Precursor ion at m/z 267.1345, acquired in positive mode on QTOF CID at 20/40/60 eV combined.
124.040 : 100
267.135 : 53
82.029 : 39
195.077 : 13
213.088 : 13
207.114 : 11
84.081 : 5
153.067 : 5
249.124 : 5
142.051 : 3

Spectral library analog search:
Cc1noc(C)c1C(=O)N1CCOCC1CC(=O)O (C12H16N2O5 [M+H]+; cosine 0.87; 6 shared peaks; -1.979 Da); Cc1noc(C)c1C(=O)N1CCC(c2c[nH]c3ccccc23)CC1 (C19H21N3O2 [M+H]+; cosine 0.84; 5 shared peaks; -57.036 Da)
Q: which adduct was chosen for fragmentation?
[M+H]+
Monoisotopic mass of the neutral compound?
266.1267
Formulas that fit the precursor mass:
C13H24ClFS (+0.4 ppm), C13H18N2O4 (+2.1 ppm), C10H19FN2O5 (-2.2 ppm), C11H15FN6O (-7.2 ppm); 17 CHNOPSFCl formulas within 10 ppm
Formula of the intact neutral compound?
C13H18N2O4
Functional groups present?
carboxylic acid; amide
Deduced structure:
Cc1noc(C)c1C(=O)N(CCC(=O)O)CC1CC1
Which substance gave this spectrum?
3-[N-(cyclopropylmethyl)-1-(3,5-dimethyl-1,2-oxazol-4-yl)formamido]propanoic acid
